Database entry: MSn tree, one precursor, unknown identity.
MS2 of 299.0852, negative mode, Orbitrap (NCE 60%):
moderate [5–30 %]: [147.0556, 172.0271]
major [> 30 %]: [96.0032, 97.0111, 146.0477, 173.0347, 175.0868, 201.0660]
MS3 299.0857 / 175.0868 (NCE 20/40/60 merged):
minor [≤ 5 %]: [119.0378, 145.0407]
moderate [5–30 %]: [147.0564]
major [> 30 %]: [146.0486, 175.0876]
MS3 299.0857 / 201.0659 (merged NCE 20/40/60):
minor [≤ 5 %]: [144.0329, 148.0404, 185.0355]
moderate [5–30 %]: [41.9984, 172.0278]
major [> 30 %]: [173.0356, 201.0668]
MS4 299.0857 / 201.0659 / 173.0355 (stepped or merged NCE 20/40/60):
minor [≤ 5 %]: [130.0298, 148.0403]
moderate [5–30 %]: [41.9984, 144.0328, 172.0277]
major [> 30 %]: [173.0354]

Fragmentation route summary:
C16H15N2O2S-, minus C6H4OS gives C10H11N2O-
C16H15N2O2S-, minus C5H6S gives C11H9N2O2-, minus C2H4 gives C9H5N2O2-
Adduct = [M-H]-
Formula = C16H16N2O2S
Name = N-(1-ethyl-2-oxoindolin-5-yl)-2-(thiophen-2-yl)acetamide
Smiles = CCN1C(=O)Cc2cc(NC(=O)Cc3cccs3)ccc21
